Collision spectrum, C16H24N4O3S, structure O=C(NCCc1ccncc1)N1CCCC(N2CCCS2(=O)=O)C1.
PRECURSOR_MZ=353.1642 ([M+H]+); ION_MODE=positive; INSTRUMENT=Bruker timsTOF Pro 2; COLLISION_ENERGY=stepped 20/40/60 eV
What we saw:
intense (30-100%) | 106.0656 [C7H8N+], 353.1651 [C16H25N4O3S+]
moderate (5-30%) | 139.0869 [C7H11N2O+], 167.1186 [C9H15N2O+], 231.0803 [C9H15N2O3S+], 248.1069 [C9H18N3O3S+]
faint (0-5%) | 77.0389 [C6H5+], 84.0814 [C5H10N+], 205.1015
Ion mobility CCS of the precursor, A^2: 170.8
